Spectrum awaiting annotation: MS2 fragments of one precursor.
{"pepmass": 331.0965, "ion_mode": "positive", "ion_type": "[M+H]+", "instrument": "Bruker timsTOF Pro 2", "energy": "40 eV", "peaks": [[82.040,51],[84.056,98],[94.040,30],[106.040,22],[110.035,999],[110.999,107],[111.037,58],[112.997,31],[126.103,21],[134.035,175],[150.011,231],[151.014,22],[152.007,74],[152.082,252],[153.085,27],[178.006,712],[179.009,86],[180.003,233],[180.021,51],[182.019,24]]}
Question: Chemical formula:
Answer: C16H15ClN4O2
Question: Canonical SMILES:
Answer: CCCn1nccc1NC(=O)c1cc(-c2cccc(Cl)c2)no1
